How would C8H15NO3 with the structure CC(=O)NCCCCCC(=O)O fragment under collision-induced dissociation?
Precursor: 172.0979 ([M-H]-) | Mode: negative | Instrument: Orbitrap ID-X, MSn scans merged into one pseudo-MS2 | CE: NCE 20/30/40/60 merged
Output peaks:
41.9982 84 CNO-
58.0295 216 C2H4NO-
59.0134 45 C2H3O2-
80.0502 36 C5H6N-
82.0659 256 C5H8N-
128.1078 687 C7H14NO-
130.0871 639 C6H12NO2-
154.0871 21 C8H12NO2-
172.0978 999 C8H14NO3-
